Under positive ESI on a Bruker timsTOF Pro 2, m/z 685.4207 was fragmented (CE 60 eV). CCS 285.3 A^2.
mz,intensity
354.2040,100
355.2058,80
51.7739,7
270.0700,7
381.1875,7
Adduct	[2M+Na]+
Formula	C20H29NO3
Fragments	354.2040 C20H29NNaO3+
